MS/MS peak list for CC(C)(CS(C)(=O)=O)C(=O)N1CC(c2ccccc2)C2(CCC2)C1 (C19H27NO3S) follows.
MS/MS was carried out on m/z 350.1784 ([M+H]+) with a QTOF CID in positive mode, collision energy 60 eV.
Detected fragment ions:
high (30-100%) | 91.055 [C7H7+], 128.062 [C10H8+], 129.070 [C10H9+]
mid (5-30%) | 73.065 [C4H9O+], 115.054 [C9H7+], 117.070 [C9H9+], 127.054 [C10H7+], 128.050 [C9H6N+]
